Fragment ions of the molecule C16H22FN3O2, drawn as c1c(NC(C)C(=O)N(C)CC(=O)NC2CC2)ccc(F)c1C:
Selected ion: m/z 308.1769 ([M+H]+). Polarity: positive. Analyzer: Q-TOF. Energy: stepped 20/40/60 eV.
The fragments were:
large: 152.088 / 129.102
medium: 137.064 / 136.056 / 109.045
small: 183.114 / 124.056 / 117.058 / 110.053 / 100.039
